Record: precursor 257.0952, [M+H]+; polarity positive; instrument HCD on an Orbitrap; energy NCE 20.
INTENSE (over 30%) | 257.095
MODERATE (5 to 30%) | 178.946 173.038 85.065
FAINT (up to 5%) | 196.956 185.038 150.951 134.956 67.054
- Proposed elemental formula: C11H16N2O3S
- State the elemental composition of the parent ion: C11H17N2O3S+
- Connectivity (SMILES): COC(=O)c1sc(NCC2CCCO2)nc1C
